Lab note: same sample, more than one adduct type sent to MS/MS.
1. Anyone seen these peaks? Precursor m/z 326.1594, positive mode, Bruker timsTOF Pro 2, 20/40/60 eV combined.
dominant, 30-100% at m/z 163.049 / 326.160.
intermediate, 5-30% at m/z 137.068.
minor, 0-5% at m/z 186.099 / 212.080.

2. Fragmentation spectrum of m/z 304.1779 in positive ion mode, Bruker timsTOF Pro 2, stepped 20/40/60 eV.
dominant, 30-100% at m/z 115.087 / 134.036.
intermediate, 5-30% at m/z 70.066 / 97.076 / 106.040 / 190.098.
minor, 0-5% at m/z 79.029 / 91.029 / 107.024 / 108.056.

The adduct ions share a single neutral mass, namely 303.1702 from 326.1594 as [M+Na]+; 303.1706 from 304.1779 as [M+H]+.
formula: C15H21N5O2
fragments: from the [M+Na]+ precursor, 163.049 C6H8N2NaO2+, 137.068 C5H10N2NaO+
smiles: CC(C)(C)n1cc(C#N)cc1NC(=O)NC1CCCNC1=O
name: 3-(1-tert-butyl-4-cyano-1H-pyrrol-2-yl)-1-(2-oxopiperidin-3-yl)urea
